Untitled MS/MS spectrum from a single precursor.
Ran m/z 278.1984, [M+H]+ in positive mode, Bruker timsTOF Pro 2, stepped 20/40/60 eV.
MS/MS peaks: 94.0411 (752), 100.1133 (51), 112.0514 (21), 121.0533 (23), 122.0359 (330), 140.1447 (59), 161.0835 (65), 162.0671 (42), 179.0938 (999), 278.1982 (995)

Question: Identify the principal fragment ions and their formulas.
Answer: 179.0938 C8H11N4O+, 162.0671 C8H8N3O+, 161.0835 C8H9N4+, 140.1447 C9H18N+, 122.0359 C5H4N3O+, 100.1133 C6H14N+, 94.0411 C4H4N3+
Question: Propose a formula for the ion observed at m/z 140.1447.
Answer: C9H18N+
Question: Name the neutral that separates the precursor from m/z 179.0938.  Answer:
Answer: C6H13N
Question: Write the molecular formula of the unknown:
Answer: C14H23N5O
Question: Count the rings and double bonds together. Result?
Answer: 6
Question: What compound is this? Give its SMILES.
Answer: CC1CCCN(C(C)CNC(=O)c2nccnc2N)C1
